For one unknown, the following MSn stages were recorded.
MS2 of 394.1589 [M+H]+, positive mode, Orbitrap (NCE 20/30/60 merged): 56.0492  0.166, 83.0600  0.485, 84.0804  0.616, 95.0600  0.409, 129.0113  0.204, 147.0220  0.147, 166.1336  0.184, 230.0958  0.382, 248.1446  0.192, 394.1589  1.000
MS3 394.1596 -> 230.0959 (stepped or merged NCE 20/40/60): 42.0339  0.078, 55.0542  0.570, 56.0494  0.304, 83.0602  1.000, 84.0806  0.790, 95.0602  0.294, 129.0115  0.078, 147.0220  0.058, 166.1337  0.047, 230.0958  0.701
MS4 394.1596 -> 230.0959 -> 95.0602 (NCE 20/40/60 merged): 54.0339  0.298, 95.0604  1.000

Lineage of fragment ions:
C19H25FN3O3S+ -(C10H9FO)-> C9H16N3O2S+
1. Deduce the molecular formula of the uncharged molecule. C19H24FN3O3S
2. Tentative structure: Cc1cc(CCC(=O)N2CCC(S(=O)(=O)c3nccn3C)CC2)ccc1F
